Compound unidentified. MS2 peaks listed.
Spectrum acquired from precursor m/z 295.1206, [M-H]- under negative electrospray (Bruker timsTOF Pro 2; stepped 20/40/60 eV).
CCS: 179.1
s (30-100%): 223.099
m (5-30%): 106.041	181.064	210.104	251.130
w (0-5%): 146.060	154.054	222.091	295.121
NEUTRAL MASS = 296.1273
PRECURSOR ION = C16H15N4O2-
FRAGMENTS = 251.130 C15H15N4-, 223.099 C13H11N4-
NEUTRAL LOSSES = CO2 (carbon dioxide) to 251.130
FORMULA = C16H16N4O2
RDBE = 11
GROUPS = carboxylic acid; benzene ring; pyrazole
SMILES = CCn1cc(-c2nn(-c3ccccc3)cc2C(=O)O)c(C)n1
